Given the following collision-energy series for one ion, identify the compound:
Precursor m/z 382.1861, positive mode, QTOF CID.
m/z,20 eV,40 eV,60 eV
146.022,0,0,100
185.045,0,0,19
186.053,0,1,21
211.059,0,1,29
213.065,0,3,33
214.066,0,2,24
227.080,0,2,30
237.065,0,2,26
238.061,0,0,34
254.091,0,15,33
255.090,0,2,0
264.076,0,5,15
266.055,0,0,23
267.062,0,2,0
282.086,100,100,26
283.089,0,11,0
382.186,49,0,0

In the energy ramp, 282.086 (C13H11F3N3O+) starts as the base peak and 146.022 (C6H3F3N+) ends as it.
Question: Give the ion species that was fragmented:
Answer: [M+H]+
Question: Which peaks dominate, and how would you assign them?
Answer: 282.086 C13H11F3N3O+, 266.055 C12H7F3N3O+, 264.076 C13H9F3N3+, 254.091 C12H11F3N3+, 238.061 C11H7F3N3+, 237.065 C12H8F3N2+, 146.022 C6H3F3N+
Question: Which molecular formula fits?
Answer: C18H22F3N5O
Question: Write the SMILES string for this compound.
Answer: CC(C)c1c(C(=O)N2CCC(CN)C2)cnn1-c1ccc(C(F)(F)F)cn1
Question: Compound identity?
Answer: 1-{1-[5-(propan-2-yl)-1-[5-(trifluoromethyl)pyridin-2-yl]-1H-pyrazole-4-carbonyl]pyrrolidin-3-yl}methanamine
